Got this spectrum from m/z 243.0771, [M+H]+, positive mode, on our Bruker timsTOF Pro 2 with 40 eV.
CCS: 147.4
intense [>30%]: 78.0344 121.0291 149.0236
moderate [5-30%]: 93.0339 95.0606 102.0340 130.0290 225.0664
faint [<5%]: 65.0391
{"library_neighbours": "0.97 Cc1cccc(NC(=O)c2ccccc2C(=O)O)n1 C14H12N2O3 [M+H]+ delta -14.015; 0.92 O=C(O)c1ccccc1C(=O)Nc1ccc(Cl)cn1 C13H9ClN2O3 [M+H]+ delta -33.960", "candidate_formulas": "C8H13F3N2OS (-1.0 ppm), C7H16Cl2N4O (-1.2 ppm), C5H12ClFN6O2 (+1.6 ppm), C13H10N2O3 (+2.8 ppm), C5H15ClN6OS (-7.6 ppm); 22 CHNOPSFCl formulas within 10 ppm", "formula": "C13H10N2O3", "precursor_ion": "C13H11N2O3+", "fragments": "149.0236 C8H5O3+; 130.0290 C8H4NO+; 121.0291 C7H5O2+; 95.0606 C5H7N2+; 78.0344 C5H4N+", "smiles": "O=C(O)c1ccccc1C(=O)Nc1ccccn1", "name": "2-[(pyridin-2-yl)carbamoyl]benzoic acid"}
